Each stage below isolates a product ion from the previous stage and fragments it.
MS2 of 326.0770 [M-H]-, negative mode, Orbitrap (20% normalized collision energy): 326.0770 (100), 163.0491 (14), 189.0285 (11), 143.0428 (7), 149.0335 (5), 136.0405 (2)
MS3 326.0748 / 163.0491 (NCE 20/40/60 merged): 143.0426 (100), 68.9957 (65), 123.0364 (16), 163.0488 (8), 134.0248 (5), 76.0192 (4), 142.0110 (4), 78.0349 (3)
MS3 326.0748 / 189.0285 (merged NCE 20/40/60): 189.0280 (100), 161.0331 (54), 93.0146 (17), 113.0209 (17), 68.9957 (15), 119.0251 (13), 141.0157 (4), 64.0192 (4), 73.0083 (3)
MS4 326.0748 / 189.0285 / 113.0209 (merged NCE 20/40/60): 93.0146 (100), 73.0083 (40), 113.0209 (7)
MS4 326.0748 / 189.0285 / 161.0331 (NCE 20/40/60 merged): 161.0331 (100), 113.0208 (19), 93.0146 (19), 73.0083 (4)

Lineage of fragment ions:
C14H11F3N3O3-, minus C8H5NO3 gives C6H6F3N2-
C14H11F3N3O3-, minus C7H7NO2 gives C7H4F3N2O-, minus CO gives C6H4F3N2-
Which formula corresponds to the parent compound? C14H12F3N3O3. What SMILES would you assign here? Cc1cc(C(F)(F)F)nn1CC(=O)Nc1ccc2c(c1)OCO2.
